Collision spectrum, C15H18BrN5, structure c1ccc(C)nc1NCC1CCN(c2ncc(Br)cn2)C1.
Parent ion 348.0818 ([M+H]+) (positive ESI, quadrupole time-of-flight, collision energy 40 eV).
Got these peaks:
121.0765	100	C7H9N2+
185.9668	61	C5H5BrN3+
240.0136	43	C9H11BrN3+
211.9827	39	C7H7BrN3+
92.0505	17	C6H6N+
348.0825	16	C15H19BrN5+
163.1226	8	C10H15N2+
183.9510	7	C5H3BrN3+
175.1235	7	C11H15N2+
237.9981	7	C9H9BrN3+
173.9667	6	C4H5BrN3+
109.0769	5	C6H9N2+
156.9400	5	C4H2BrN2+
197.9666	4	C6H5BrN3+
224.9902	3	C8H8BrN3+
133.0638	2	C7H7N3+
133.0766	2	C8H9N2+
Ion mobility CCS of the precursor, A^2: 169.9
